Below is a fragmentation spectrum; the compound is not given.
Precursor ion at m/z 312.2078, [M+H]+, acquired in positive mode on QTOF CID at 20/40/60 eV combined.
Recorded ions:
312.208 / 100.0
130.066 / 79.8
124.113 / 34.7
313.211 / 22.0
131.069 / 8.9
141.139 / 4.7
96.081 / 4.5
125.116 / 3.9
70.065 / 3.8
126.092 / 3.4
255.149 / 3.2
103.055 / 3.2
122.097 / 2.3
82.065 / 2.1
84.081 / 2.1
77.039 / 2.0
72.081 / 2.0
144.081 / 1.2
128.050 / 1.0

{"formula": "C19H25N3O", "smiles": "O=C(CCc1c[nH]c2ccccc12)NC1CCN(C2CC2)CC1"}
